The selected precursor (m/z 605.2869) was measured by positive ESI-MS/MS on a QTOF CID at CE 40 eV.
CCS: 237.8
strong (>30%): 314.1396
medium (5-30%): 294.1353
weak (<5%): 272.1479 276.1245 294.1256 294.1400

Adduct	[2M+Na]+
Neutral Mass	291.1495
Formula	C14H18FN5O
